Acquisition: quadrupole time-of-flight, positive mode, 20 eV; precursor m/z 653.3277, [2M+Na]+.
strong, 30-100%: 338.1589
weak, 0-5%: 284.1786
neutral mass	315.1695
formula	C16H21N5O2
precursor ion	C32H42N10NaO4+
